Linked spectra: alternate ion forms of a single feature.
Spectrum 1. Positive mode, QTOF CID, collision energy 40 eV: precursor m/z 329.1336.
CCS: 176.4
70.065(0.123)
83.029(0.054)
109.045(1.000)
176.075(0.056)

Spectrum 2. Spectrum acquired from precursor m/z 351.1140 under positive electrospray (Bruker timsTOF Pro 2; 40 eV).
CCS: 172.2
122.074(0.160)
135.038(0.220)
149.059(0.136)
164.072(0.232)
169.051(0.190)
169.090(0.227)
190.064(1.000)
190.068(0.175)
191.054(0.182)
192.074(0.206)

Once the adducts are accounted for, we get 328.1263 from 329.1336 as [M+H]+, 328.1248 from 351.1140 as [M+Na]+.
{"formula": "C15H21FN2O3S", "fragments": "from the [M+H]+ precursor, 176.075 C7H14NO2S+, 109.045 C7H6F+, 70.065 C4H8N+", "smiles": "CCCS(=O)(=O)N1CCCC1C(=O)NCc1ccc(F)cc1", "name": "N-[(4-fluorophenyl)methyl]-1-(propane-1-sulfonyl)pyrrolidine-2-carboxamide"}
